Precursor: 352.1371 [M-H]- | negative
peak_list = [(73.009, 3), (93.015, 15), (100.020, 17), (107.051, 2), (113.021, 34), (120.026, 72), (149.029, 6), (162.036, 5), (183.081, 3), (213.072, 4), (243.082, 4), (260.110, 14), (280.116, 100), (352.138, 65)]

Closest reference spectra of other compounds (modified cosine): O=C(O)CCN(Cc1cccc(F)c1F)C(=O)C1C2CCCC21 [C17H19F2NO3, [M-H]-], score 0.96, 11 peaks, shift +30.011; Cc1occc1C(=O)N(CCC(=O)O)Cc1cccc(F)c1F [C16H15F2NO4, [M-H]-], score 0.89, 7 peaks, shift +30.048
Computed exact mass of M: 353.1439
Neutral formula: C18H21F2NO4
What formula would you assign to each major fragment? 280.116 C15H16F2NO2-, 162.036 C9H5FNO-, 113.021 C6H3F2-
Candidate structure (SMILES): O=C(O)CCN(Cc1cccc(F)c1F)C(=O)C1CC12CCOCC2
Which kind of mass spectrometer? Bruker timsTOF Pro 2
CE: stepped 20/40/60 eV
CCS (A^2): 181.4
